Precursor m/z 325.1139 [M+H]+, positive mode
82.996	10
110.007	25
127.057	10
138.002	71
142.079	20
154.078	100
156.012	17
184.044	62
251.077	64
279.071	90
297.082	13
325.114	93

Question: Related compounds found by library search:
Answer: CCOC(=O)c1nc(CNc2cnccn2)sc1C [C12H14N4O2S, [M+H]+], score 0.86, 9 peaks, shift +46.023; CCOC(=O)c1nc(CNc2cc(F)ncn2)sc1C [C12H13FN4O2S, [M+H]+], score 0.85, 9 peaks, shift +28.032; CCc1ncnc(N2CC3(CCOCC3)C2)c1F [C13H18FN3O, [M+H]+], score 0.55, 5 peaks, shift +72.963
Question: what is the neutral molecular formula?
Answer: C14H17FN4O2S
Question: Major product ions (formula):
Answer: 297.082 C12H14FN4O2S+; 279.071 C12H12FN4OS+; 251.077 C11H12FN4S+; 184.044 C8H10NO2S+; 156.012 C6H6NO2S+; 154.078 C7H9FN3+; 142.079 C6H9FN3+
Question: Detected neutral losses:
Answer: C2H4 (ethylene) to 297.082, C2H6O (ethanol) to 279.071
Question: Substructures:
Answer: ester, thiazole, pyrimidine, aryl fluoride
Question: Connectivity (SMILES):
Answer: CCOC(=O)c1nc(CNc2ncnc(CC)c2F)sc1C
Question: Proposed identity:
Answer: ethyl 2-{[(6-ethyl-5-fluoropyrimidin-4-yl)amino]methyl}-5-methyl-1,3-thiazole-4-carboxylate
Question: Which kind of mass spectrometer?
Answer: Bruker timsTOF Pro 2
Question: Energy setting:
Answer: stepped 20/40/60 eV
Question: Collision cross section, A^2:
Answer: 175.9
